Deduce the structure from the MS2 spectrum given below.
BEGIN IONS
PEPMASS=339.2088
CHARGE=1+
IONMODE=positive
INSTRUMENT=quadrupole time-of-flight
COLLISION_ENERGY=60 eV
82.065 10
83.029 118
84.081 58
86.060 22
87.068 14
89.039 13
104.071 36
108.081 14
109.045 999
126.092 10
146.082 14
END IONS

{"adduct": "[M+H]+", "formula": "C18H27FN2O3", "smiles": "CN(C)C(=O)COCC1CN(Cc2ccccc2F)CC(C)(C)O1"}
